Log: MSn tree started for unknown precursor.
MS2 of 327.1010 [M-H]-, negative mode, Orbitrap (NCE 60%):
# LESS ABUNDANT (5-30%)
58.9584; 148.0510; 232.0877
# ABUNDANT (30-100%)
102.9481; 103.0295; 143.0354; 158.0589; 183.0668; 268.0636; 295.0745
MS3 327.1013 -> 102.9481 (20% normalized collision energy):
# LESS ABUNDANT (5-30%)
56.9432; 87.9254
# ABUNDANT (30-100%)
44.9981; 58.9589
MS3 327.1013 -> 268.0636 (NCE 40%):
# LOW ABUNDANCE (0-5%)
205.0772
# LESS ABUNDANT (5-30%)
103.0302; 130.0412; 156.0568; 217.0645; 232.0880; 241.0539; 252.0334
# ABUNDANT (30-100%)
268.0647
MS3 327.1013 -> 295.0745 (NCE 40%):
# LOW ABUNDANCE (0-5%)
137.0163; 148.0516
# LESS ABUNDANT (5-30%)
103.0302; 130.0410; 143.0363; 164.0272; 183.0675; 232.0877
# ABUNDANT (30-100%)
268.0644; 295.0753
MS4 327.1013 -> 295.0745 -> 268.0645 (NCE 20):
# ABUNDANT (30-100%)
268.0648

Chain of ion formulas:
C17H16ClN4O- -(C2H5NO)-> C15H11ClN3-
C17H16ClN4O- -(CH4O)-> C16H12ClN4- -(CHN)-> C15H11ClN3-
1. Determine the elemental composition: C17H17ClN4O
2. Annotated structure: COC(C)(CNc1ncnc2cnccc12)c1cccc(Cl)c1
